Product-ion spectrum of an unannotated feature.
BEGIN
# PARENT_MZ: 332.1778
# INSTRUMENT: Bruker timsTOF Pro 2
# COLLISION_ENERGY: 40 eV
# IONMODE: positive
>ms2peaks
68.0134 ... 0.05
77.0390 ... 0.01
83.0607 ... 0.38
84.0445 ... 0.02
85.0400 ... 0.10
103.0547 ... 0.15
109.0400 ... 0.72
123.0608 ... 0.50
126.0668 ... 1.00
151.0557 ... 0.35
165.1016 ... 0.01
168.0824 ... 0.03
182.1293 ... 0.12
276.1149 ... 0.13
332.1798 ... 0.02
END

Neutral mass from [M+H]+: 332.1778 - 1.0073 = 331.1705 Da.
Elemental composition C18H22FN3O2 (+2.8 ppm, RDBE 9), picked from 37 formulas within 10 ppm.
Explaining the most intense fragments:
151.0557 C9H8FO+, loss of C9H15N3O
123.0608 C8H8F+, loss of C10H15N3O2
109.0400 C5H5N2O+, loss of C13H18FNO
103.0547 C8H7+, loss of C10H16FN3O2
83.0607 C4H7N2+, loss of C14H16FNO2
The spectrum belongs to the C18H22FN3O2 compound Cc1c(C(=O)NC2c3cccc(F)c3OC2C)cnn1CC(C)C.
